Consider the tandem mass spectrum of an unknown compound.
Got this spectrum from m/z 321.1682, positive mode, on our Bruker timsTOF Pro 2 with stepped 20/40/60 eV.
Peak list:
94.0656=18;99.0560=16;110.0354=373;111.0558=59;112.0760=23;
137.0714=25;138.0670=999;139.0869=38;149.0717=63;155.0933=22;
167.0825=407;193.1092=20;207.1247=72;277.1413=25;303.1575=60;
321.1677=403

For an [M+H]+ ion, the uncharged species has mass 321.1682 - 1.0073 = 320.1609 Da.
Entry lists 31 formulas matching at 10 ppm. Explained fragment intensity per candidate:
C11H21FN6O4 +0.3 ppm, 100%
C14H20N6O3 +3.9 ppm, 100%
C9H21ClN10O +6.5 ppm, 96%
Candidate C14H20N6O3 preferred (+3.9 ppm, RDBE 8); candidates such as C11H21FN6O4 achieve the same coverage only with more heteroatom kinds.
Main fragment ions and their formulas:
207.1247 C10H15N4O+, loss of C4H6N2O2
167.0825 C8H11N2O2+, loss of C6H10N4O
149.0717 C8H9N2O+, loss of C6H12N4O2
138.0670 C6H8N3O+, loss of C8H13N3O2
110.0354 C4H4N3O+, loss of C10H17N3O2
Cleaved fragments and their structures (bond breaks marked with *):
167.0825 *C1COCC1Oc1cnn(C)c1
138.0670 *C(=O)c1nn(CC)nc1C
110.0354 *C(=O)c1nn(*)nc1C
Assigned: 2-ethyl-5-methyl-N-[(3S,4S)-4-[(1-methyl-1H-pyrazol-4-yl)oxy]oxolan-3-yl]-2H-1,2,3-triazole-4-carboxamide / C14H20N6O3 / CCn1nc(C)c(C(=O)NC2COCC2Oc2cnn(C)c2)n1
